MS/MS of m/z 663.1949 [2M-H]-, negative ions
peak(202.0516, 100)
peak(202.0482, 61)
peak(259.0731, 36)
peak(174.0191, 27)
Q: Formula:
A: C16H16N2O6
Q: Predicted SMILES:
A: c1(-c2ccc3c(c2)OCCO3)ocnc1C(=O)N(C)CCC(=O)O
Q: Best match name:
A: 3-{1-[5-(2,3-dihydro-1,4-benzodioxin-6-yl)-1,3-oxazol-4-yl]-N-methylformamido}propanoic acid
Q: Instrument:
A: Bruker timsTOF Pro 2
Q: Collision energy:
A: 60 eV
Q: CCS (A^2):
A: 238.7
